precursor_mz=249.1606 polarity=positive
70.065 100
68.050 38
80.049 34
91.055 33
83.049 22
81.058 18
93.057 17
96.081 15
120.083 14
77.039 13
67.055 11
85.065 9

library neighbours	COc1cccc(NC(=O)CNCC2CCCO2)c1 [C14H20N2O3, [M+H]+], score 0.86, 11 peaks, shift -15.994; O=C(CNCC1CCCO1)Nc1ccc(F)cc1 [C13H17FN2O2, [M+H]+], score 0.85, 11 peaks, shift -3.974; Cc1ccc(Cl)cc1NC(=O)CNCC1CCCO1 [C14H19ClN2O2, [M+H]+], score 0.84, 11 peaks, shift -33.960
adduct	[M+H]+
neutral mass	248.1525
formula	C14H20N2O2
fragments	91.055 C7H7+; 83.049 C5H7O+; 80.049 C5H6N+; 70.065 C4H8N+; 68.050 C4H6N+
rdbe	6
smiles	Cc1ccccc1NC(=O)CNCC1CCCO1
name	N-(2-methylphenyl)-2-{[(oxolan-2-yl)methyl]amino}acetamide
instrument	Bruker timsTOF Pro 2
collision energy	60 eV
ccs	161.2
